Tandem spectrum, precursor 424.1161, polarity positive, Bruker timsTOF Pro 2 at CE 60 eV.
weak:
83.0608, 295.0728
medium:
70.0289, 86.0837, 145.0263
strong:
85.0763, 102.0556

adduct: [M+H]+
neutral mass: 423.1076
fragments: 145.0263 C7H4F3+; 102.0556 C4H8NO2+; 86.0837 C4H10N2+; 85.0763 C4H9N2+; 70.0289 C3H4NO+
formula: C16H20F3N3O5S
groups: amide, methoxy, sulfonamide, carbamate, benzene ring, piperazine, trifluoromethyl
smiles: COC(=O)NC(C)C(=O)N1CCN(S(=O)(=O)c2cccc(C(F)(F)F)c2)CC1
